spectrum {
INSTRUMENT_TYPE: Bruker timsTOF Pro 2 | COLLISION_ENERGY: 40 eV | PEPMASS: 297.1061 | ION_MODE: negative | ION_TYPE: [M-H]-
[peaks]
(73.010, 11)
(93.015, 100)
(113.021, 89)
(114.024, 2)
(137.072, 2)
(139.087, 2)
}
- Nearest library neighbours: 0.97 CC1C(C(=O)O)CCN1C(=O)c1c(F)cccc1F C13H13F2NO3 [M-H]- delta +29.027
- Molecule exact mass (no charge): 298.1129
- What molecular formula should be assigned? C14H16F2N2O3
- Formula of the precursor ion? C14H15F2N2O3-
- Fragmentation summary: 113.021 C6H3F2-, 93.015 C6H2F-
- Functional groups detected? carboxylic acid; amide; tertiary amine; benzene ring; piperazine; aryl fluoride
- What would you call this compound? 2-[4-(2,6-difluorobenzoyl)piperazin-1-yl]propanoic acid
- What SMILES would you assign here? O=C(c1c(F)cccc1F)N1CCN(C(C)C(=O)O)CC1
